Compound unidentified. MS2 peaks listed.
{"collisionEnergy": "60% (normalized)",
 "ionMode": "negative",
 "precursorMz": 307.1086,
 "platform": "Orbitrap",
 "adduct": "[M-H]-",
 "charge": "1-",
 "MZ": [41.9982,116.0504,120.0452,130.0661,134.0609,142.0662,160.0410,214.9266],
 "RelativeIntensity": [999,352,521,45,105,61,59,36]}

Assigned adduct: [M-H]-. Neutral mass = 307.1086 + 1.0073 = 308.1159 Da.
With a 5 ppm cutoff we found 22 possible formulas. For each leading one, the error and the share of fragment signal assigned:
C8H14F2N8O3 +0.6 ppm, 98%
C18H16N2O3 -0.7 ppm, 98%
C13H17ClN6O +2.1 ppm, 98%
C12H17N6O2P +2.6 ppm, 98%
Result: C18H16N2O3 (-0.7 ppm, RDBE 12). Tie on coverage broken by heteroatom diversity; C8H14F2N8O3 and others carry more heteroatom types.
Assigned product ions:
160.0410 C9H6NO2-, loss of C9H9NO
142.0662 C10H8N-, loss of C8H7NO3
134.0609 C8H8NO-, loss of C10H7NO2
130.0661 C9H8N-, loss of C9H7NO3
120.0452 C7H6NO-, loss of C11H9NO2
116.0504 C8H6N-, loss of C10H9NO3
41.9982 CNO-, loss of C17H15NO2; cyanate
Interpreted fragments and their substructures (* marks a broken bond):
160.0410 *C(=O)C(*)NC(=O)c1ccccc1
142.0662 *C(*)Cc1c[nH]c2ccccc12
134.0609 *C(*)NC(=O)c1ccccc1
130.0661 *Cc1c[nH]c2ccccc12
Matched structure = N-benzoyltryptophan, C18H16N2O3, O=C(NC(Cc1c[nH]c2ccccc12)C(=O)O)c1ccccc1
